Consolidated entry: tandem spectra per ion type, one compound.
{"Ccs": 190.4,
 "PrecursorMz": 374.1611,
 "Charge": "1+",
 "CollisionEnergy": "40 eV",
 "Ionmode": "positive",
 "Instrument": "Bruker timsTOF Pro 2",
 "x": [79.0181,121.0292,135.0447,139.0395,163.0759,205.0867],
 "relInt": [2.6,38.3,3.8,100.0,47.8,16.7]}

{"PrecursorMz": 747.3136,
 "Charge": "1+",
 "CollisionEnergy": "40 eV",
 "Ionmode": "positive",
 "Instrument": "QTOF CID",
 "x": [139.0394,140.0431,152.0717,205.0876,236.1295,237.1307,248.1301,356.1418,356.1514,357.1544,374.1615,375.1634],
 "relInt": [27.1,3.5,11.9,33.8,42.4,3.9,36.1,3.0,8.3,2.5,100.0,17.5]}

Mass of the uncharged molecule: 373.1538 from 374.1611 as [M+H]+; 373.1532 from 747.3136 as [2M+H]+.
{"formula": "C20H23NO6", "fragments": "from the [2M+H]+ precursor, 374.1615 C20H24NO6+, 248.1301 C14H18NO3+, 236.1295 C13H18NO3+, 205.0876 C12H13O3+, 139.0394 C7H7O3+", "smiles": "Cc1oc(CN(C)C(=O)CCc2ccc3c(c2)OCCCO3)cc1C(=O)O"}
